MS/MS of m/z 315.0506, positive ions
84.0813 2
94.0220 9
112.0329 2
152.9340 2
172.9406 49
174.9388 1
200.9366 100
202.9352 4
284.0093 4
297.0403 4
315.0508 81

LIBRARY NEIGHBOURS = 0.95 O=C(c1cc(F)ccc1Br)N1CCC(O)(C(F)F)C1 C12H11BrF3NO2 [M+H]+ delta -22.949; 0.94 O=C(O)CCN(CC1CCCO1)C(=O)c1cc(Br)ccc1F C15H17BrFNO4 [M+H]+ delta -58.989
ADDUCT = [M+H]+
FORMULA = C13H16BrFN2O
FRAGMENTS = 200.9366 C7H3BrFO+, 172.9406 C6H3BrF+, 94.0220 C6H3F+
SMILES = C1(CNC)CCN(C(=O)c2cc(F)ccc2Br)C1
INSTRUMENT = Bruker timsTOF Pro 2
COLLISION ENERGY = stepped 20/40/60 eV
CCS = 157.3
